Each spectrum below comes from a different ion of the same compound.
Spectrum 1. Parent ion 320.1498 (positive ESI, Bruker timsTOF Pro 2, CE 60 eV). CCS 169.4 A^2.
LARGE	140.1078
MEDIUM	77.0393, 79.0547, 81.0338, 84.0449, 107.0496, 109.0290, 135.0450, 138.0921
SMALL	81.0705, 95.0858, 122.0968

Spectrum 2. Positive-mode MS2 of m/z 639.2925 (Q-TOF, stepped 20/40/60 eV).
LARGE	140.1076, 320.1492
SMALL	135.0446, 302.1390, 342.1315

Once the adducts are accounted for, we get 319.1425 from 320.1498 as [M+H]+; 319.1426 from 639.2925 as [2M+H]+.
- Formula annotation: C17H21NO5
- Which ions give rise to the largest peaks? from the [M+H]+ precursor, 140.1078 C8H14NO+; 138.0921 C8H12NO+; 135.0450 C8H7O2+; 107.0496 C7H7O+; 77.0393 C6H5+
- Proposed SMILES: O=C(O)CCC1CCCCN1C(=O)C1COc2ccccc2O1
